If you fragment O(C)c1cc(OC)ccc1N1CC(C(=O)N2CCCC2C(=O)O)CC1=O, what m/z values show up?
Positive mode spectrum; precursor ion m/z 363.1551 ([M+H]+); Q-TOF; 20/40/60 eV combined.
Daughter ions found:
108.0449 20 C6H6NO+
109.0766 77 C6H9N2+
123.0677 47 C7H9NO+
133.0530 27 C8H7NO+
136.0398 159 C7H6NO2+
150.0557 197 C8H8NO2+
151.0634 508 C8H9NO2+
166.0869 999 C9H12NO2+
179.0586 25
198.0767 144 C9H12NO4+
363.1557 238 C18H23N2O6+
CCS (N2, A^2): 183.7
